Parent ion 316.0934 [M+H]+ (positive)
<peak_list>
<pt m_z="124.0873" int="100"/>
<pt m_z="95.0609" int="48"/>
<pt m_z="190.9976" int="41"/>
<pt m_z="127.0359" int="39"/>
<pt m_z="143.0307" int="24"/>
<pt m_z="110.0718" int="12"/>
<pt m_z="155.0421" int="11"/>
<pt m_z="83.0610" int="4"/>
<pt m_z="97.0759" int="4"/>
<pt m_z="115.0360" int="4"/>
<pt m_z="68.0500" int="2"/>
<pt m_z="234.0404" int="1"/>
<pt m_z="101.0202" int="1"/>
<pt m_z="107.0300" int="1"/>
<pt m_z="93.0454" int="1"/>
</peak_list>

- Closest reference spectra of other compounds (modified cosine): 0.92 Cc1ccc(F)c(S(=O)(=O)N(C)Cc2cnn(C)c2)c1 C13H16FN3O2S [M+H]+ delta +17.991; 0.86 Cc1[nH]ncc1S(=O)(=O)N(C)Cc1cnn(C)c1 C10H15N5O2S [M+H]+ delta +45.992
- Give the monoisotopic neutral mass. 315.0853
- Give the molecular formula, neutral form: C13H15F2N3O2S
- Can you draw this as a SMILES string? Cc1cc(F)c(S(=O)(=O)N(C)Cc2cnn(C)c2)cc1F
- Instrument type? Bruker timsTOF Pro 2
- CE: 40 eV
- CCS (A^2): 173.3
